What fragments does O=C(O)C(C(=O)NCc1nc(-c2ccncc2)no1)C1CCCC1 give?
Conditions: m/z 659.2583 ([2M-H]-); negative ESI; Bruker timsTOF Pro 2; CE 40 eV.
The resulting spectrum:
[
285.136 : 100 C15H17N4O2-
166.088 : 11 C9H12NO2-
154.087 : 8 C8H12NO2-
126.093 : 7 C7H12NO-
181.098 : 6
]
CCS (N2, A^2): 251.8
